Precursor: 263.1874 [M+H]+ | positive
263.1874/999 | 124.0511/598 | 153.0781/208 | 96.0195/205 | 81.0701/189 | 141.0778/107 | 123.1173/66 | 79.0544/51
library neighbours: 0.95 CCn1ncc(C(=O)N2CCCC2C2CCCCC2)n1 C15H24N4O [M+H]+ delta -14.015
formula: C14H22N4O
fragments: 153.0781 C6H9N4O+; 141.0778 C5H9N4O+; 124.0511 C5H6N3O+; 96.0195 C3H2N3O+; 81.0701 C6H9+
name: 1-(2-ethyl-2H-1,2,3-triazole-4-carbonyl)-1-azaspiro[4.5]decane
smiles: CCn1ncc(C(=O)N2CCCC23CCCCC3)n1
instrument: Bruker timsTOF Pro 2
collision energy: 20/40/60 eV combined
ccs: 161.7
